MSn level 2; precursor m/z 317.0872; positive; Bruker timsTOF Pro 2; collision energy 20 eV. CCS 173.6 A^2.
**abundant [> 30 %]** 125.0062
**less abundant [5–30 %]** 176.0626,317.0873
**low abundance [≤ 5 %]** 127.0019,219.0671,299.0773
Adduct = [M+H]+
Neutral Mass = 316.0794
Precursor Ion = C15H14FN4OS+
Fragments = 299.0773 C15H12FN4S+; 176.0626 C9H7FN3+; 125.0062 C6H5OS+
Neutral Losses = H2O (water) to 299.0773
Formula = C15H13FN4OS
Rdbe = 11
Groups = amide, benzene ring, thiophene, aryl fluoride
Name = N-{[3-(4-fluorophenyl)-1H-1,2,4-triazol-5-yl]methyl}-3-methylthiophene-2-carboxamide
Smiles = Cc1ccsc1C(=O)NCc1nc(-c2ccc(F)cc2)n[nH]1
